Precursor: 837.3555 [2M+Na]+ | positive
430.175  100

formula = C23H25N3O4
precursor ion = C46H50N6NaO8+
fragments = 430.175 C23H25N3NaO4+
instrument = Bruker timsTOF Pro 2
collision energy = 20/40/60 eV combined
ccs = 272.4
